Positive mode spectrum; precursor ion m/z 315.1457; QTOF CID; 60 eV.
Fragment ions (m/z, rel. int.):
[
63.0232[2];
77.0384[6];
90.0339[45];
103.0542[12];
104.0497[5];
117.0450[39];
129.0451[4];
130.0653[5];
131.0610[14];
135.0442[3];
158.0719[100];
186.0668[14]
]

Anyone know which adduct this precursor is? [M+H]+. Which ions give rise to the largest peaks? 186.0668 C10H8N3O+, 158.0719 C9H8N3+, 130.0653 C9H8N+, 129.0451 C8H5N2+, 104.0497 C7H6N+, 90.0339 C6H4N+, 77.0384 C6H5+. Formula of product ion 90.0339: C6H4N+. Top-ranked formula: C16H18N4O3. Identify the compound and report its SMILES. Cc1nnc(-c2ccc(C(=O)N3CCCC(C(=O)O)C3)cc2)[nH]1.
